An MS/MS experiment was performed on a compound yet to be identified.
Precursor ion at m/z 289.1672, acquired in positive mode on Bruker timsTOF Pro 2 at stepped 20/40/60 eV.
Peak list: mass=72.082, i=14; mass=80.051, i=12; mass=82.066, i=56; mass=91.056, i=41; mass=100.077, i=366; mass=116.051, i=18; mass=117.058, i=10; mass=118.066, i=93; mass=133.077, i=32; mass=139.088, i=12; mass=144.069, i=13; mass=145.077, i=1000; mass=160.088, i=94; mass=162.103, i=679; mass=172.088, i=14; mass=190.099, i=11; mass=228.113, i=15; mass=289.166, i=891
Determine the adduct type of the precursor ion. [M+H]+
Neutral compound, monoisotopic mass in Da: 288.1586
Ion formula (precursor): C15H21N4O2+
Which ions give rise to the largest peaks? 162.103 C9H12N3+, 160.088 C9H10N3+, 145.077 C9H9N2+, 133.077 C8H9N2+, 100.077 C5H10NO+, 82.066 C5H8N+
The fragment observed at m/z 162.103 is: C9H12N3+
The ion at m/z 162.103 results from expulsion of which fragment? C6H9NO2
Which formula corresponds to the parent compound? C15H20N4O2
rdbe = 8
Which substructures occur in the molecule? amide, secondary amine, benzene ring, morpholine, imidazole
Structure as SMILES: Cc1ccc2[nH]c(CNC(=O)C3NCCOC3C)nc2c1
Proposed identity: (2R,3S)-2-methyl-N-[(5-methyl-1H-1,3-benzodiazol-2-yl)methyl]morpholine-3-carboxamide
